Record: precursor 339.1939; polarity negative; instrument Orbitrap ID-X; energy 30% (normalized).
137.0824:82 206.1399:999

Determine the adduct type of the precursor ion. [M-H]-. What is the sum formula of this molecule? C18H24N6O. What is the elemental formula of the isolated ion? C18H23N6O-. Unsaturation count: 10. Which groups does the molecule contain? urea; benzene ring; piperazine. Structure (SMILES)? c1c(N2CCN(C(=O)Nc3cccc(C)c3)CC2)cnnc1N(C)C.
